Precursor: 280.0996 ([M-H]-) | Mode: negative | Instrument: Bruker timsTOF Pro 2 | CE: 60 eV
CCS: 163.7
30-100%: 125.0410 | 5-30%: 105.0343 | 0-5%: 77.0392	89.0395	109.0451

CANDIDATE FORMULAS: C14H16FNO4 (+1.9 ppm), C8H20N5O2PS (-2.3 ppm), C12H18F3NOS (+2.7 ppm), C9H20ClN5OS (-3.0 ppm), C12H13F2N5O (-6.9 ppm); 25 CHNOPSFCl formulas within 10 ppm
FORMULA: C14H16FNO4
SMILES: Cc1ccc(F)c(OCC(=O)N(CC(=O)O)C2CC2)c1
